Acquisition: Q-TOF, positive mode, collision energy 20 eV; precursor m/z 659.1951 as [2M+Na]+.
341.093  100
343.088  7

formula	C16H18N2O3S
